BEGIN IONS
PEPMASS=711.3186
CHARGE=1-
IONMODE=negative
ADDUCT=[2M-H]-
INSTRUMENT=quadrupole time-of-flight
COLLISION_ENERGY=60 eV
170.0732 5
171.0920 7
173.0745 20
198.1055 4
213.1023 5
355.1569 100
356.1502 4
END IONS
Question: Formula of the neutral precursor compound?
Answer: C22H20N4O
Question: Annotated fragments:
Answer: 355.1569 C22H19N4O-, 213.1023 C13H13N2O-, 171.0920 C11H11N2-
Question: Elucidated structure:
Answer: Cc1ccc2cc(C(=O)N3CCc4c(cnn4-c4ccccc4)C3)[nH]c2c1
